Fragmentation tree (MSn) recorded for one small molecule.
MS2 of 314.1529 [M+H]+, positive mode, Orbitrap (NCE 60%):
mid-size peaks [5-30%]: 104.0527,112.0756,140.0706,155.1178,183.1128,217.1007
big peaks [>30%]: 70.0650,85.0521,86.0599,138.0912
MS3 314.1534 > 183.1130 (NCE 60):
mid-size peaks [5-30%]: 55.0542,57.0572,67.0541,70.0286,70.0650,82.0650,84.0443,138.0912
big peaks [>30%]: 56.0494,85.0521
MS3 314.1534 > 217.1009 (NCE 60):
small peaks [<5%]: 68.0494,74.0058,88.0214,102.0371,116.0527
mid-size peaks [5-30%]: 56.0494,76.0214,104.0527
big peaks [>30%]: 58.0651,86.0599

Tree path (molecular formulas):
C14H24N3O3S+ -(C5H9NOS)-> C9H15N2O2+
C14H24N3O3S+ -(C5H7NO)-> C9H17N2O2S+
What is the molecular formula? C14H23N3O3S. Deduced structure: C1CNC(=O)C(N2CCOC(C(=O)N3CCSCC3)C2)C1.
